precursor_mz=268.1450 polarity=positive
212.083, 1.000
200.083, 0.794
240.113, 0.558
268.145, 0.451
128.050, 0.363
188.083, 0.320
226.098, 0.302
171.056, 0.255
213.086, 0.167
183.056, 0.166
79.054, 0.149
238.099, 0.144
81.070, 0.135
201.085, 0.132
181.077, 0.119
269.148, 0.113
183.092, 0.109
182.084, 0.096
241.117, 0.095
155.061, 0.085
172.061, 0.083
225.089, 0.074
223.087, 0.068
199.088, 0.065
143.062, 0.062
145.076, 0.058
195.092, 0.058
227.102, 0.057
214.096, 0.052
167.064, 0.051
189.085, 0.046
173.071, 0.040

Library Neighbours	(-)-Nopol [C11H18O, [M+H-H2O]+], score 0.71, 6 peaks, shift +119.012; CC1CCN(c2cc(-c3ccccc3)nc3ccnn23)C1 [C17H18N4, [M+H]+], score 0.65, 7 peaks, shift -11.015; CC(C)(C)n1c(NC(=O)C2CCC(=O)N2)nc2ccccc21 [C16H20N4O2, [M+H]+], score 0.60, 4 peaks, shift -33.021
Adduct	[M+H]+
Neutral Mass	267.1372
Formula	C16H17N3O
Fragments	240.113 C14H14N3O+, 212.083 C12H10N3O+, 200.083 C11H10N3O+, 188.083 C10H10N3O+, 128.050 C9H6N+
Rdbe	10
Smiles	NC(=O)c1cc(N2CC3CCC3C2)nc2ccccc12
Instrument	Bruker timsTOF Pro 2
Collision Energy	40 eV
Ccs	164.9
